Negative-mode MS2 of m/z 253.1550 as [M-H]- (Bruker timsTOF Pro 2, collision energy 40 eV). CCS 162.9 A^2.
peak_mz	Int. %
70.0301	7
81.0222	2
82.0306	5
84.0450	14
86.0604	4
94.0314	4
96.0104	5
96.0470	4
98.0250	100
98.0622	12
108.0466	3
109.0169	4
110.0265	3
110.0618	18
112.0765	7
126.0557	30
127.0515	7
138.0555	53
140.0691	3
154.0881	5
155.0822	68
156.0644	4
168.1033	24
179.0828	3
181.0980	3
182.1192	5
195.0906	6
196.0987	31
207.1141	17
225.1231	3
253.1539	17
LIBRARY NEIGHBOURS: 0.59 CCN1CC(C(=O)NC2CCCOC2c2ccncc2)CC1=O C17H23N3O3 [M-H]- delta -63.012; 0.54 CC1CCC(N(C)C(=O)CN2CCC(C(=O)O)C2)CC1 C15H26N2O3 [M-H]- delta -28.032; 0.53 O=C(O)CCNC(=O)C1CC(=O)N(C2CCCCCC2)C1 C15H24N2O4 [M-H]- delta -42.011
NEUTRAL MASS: 254.1630
FORMULA: C13H22N2O3
FRAGMENTS: 155.0822 C7H11N2O2-, 138.0555 C7H8NO2-, 98.0250 C4H4NO2-
SMILES: CCN1CC(C(=O)NC2(C)CCOC2C)CC1=O
